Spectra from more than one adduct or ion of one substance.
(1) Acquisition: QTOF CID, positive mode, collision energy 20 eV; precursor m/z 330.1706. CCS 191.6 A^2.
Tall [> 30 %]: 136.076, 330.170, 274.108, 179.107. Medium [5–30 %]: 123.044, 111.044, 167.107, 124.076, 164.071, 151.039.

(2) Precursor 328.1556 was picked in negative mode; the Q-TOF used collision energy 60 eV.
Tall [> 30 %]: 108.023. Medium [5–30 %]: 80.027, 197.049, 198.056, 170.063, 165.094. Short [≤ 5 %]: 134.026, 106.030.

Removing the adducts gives 329.1633 from 330.1706 as [M+H]+; 329.1629 from 328.1556 as [M-H]-.
Formula: C19H23NO4
Fragments: from the [M-H]- precursor, 170.063 C11H8NO-, 165.094 C10H13O2-, 134.026 C7H4NO2-, 108.023 C6H4O2-, 80.027 C5H4O-
Smiles: COc1ccc(NC(=O)COc2cccc(OCC(C)C)c2)cc1
